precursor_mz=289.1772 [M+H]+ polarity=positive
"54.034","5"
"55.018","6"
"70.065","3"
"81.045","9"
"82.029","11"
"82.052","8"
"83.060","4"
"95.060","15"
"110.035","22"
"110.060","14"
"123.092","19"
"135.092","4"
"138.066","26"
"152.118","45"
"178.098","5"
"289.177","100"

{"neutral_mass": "288.1699", "formula": "C14H20N6O", "precursor_ion": "C14H21N6O+", "fragments": "152.118 C8H14N3+; 138.066 C6H8N3O+; 123.092 C7H11N2+; 110.035 C4H4N3O+; 95.060 C5H7N2+", "smiles": "CCn1cc(CC(=O)N2CCCC(c3ncc[nH]3)C2)nn1", "instrument": "Orbitrap ID-X, MSn scans merged into one pseudo-MS2", "collision_energy": "merged NCE 15/20/30/40/60"}
